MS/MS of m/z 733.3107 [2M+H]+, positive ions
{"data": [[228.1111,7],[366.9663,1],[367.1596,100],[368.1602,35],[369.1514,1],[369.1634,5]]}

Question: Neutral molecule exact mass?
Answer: 366.1514
Question: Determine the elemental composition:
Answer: C20H22N4OS
Question: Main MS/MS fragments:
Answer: 367.1596 C20H23N4OS+; 228.1111 C13H14N3O+
Question: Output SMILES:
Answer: c1(C)ccc(C)c(-n2ncc(NC(=O)N3CCc4sccc4C3)c2C)c1
Question: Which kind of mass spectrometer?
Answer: Bruker timsTOF Pro 2
Question: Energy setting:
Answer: 20 eV
Question: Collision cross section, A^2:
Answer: 269.6
